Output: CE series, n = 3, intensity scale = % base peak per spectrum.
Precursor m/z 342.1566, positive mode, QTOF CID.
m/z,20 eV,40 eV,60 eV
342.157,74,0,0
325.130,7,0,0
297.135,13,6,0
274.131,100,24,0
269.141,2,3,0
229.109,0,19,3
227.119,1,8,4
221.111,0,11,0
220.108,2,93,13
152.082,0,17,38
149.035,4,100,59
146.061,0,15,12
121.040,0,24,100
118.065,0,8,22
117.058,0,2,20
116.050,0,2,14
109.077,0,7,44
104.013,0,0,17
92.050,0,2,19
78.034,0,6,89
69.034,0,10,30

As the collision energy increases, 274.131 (C13H16N5O2+) gives way to 121.040 (C6H5N2O+) as the dominant ion.
{"adduct": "[M+H]+", "fragments": "297.135 C16H17N4O2+, 274.131 C13H16N5O2+, 229.109 C12H13N4O+, 220.108 C11H14N3O2+, 152.082 C7H10N3O+, 149.035 C7H5N2O2+, 146.061 C9H8NO+, 121.040 C6H5N2O+", "formula": "C17H19N5O3", "smiles": "n1c(C2CCCN(C(=O)c3ccc(C(N)=O)nc3)C2)noc1C1CC1"}
